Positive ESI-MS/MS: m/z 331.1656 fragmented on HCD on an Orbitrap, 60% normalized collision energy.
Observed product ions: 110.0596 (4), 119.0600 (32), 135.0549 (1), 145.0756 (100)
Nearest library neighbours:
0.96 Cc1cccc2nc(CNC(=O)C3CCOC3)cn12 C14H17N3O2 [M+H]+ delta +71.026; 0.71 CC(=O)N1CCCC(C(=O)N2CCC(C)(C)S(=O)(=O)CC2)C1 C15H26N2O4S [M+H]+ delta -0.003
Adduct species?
[M+H]+
Formulas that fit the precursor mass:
C18H22N2O4 (+1.1 ppm), C19H18N6 (-2.9 ppm), C21H21F3 (-3.7 ppm); 23 CHNOPSFCl formulas within 5 ppm
What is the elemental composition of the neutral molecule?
C19H18N6
In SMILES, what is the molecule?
Cc1ccc2nc(CNc3cc(-c4ccccn4)nc(C)n3)cn2c1
